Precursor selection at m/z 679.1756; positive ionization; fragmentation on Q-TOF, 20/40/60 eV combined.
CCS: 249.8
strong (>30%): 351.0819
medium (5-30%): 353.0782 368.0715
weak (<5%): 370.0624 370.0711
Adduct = [2M+Na]+
Formula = C14H20N2O3S2
